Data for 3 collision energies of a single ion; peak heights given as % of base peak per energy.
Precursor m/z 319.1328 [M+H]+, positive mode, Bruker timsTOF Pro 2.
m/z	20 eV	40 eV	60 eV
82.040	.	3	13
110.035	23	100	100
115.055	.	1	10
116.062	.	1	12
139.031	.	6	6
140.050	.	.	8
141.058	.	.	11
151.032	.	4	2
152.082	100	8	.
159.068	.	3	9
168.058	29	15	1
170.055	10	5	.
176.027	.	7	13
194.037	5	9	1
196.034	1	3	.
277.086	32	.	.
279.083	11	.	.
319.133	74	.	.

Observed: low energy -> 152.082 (C7H10N3O+) base peak; high energy -> 110.035 (C4H4N3O+) base peak.
Peak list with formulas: 277.086 C13H14ClN4O+; 176.027 C10H7ClN+; 168.058 C9H11ClN+; 152.082 C7H10N3O+; 141.058 C10H7N+; 116.062 C9H8+; 110.035 C4H4N3O+; 82.040 C3H4N3+
Empirical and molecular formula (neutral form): C16H19ClN4O
SMILES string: CC(C)n1cc(NC(=O)N2CCc3ccc(Cl)cc3C2)cn1
Identify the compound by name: 7-chloro-N-[1-(propan-2-yl)-1H-pyrazol-4-yl]-1,2,3,4-tetrahydroisoquinoline-2-carboxamide
